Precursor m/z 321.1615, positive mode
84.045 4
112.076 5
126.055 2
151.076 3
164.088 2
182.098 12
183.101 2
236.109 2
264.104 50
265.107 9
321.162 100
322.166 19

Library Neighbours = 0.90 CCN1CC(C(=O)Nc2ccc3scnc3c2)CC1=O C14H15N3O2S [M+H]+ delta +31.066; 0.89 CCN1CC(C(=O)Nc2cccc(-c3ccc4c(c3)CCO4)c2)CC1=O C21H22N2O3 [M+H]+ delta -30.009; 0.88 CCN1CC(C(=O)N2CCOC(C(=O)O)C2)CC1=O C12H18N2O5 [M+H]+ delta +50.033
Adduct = [M+H]+
Neutral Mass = 320.1536
Formula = C17H21FN2O3
Precursor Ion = C17H22FN2O3+
Fragments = 264.104 C14H15FNO3+, 182.098 C10H13FNO+, 112.076 C6H10NO+, 84.045 C4H6NO+
Smiles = CCN1CC(C(=O)N2CCOC(c3cccc(F)c3)C2)CC1=O
Instrument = Bruker timsTOF Pro 2
Collision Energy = stepped 20/40/60 eV
Ccs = 176.6
